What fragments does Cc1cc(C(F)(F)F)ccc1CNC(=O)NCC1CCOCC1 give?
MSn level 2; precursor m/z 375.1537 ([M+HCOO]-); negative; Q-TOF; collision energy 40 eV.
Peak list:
| m/z | rel. int. |
|---|---|
| 110.062 | 4 |
| 157.099 | 3 |
| 159.042 | 100 |
| 168.064 | 24 |
| 186.051 | 9 |
| 188.070 | 18 |
| 214.048 | 7 |
| 329.147 | 9 |
CCS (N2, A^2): 190.2
